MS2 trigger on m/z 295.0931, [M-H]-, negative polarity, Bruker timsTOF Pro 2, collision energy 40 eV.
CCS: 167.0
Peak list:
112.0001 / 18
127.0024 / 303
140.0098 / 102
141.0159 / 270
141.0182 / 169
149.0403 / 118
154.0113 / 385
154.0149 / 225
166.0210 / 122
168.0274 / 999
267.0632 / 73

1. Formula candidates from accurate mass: C13H16N2O6 (-1.6 ppm), C14H17FN2O2S (+3.0 ppm), C13H19ClF2O3 (+4.4 ppm), C10H17FN2O7 (-5.4 ppm), C7H14F2N8OS (+8.2 ppm); 41 CHNOPSFCl formulas within 10 ppm
2. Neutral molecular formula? C14H17FN2O2S
3. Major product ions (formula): 267.0632 C12H12FN2O2S-, 168.0274 C8H7FNS-, 154.0149 C7H5FNS-, 149.0403 C9H6FO-, 141.0182 C7H6FS-, 140.0098 C7H5FS-, 127.0024 C6H4FS-
4. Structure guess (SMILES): O=C(NC1CCSc2c(F)cccc21)C1CC(O)CN1
5. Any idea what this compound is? N-(8-fluoro-3,4-dihydro-2H-1-benzothiopyran-4-yl)-4-hydroxypyrrolidine-2-carboxamide
